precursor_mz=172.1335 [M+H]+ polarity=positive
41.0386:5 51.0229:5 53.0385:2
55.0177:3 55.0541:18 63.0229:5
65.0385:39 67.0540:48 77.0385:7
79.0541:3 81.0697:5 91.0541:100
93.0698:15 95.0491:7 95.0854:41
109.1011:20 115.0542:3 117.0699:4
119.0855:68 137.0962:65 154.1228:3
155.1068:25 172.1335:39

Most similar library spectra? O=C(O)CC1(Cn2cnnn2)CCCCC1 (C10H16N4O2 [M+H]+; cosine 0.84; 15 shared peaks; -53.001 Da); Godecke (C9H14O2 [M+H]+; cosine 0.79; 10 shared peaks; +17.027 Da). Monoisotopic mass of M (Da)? 171.1259. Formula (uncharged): C9H17NO2. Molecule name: 3-(2-aminocyclohexyl)propanoic acid. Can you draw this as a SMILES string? NC1CCCCC1CCC(=O)O. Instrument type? Orbitrap ID-X, MSn scans merged into one pseudo-MS2. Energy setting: stepped or merged NCE 20/30/40/60.
